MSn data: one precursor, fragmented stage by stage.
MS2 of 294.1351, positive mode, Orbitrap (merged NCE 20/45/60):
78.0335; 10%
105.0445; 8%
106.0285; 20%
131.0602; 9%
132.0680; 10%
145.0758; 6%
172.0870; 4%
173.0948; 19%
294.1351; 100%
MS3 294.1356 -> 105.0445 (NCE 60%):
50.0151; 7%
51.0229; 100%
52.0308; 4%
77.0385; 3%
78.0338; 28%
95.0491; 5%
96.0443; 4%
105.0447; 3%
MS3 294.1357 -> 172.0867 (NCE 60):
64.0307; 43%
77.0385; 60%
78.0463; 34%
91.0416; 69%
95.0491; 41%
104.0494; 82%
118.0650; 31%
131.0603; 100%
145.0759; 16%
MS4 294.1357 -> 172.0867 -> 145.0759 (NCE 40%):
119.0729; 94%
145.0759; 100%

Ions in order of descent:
C16H16N5O+ -(C10H11N3O)-> C6H5N2+
C16H16N5O+ -(C6H6N2O)-> C10H10N3+ -(CHN)-> C9H9N2+
Which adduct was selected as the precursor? [M+H]+. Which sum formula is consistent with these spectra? C16H15N5O. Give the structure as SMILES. c1cn(-c2ccc(CNC(=O)c3cccnc3)cn2)c(C)n1.
